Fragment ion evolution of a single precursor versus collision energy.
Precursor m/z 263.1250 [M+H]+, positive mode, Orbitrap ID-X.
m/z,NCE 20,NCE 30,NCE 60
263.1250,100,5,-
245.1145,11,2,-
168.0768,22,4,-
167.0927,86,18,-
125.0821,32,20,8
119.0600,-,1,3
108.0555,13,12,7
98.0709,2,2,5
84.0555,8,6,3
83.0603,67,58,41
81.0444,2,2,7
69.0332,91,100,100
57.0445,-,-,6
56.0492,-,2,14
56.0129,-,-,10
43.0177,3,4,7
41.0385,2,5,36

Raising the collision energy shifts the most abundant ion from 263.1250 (C11H15N6O2+) to 69.0332 (C4H5O+).
Question: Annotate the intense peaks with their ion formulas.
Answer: 245.1145 C11H13N6O+, 167.0927 C7H11N4O+, 125.0821 C5H9N4+, 69.0332 C4H5O+, 56.0492 C3H6N+, 41.0385 C3H5+
Question: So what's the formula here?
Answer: C11H14N6O2
Question: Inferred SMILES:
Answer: C(c1noc(C)n1)n1nnc(NC(=O)C2CC2)c1C
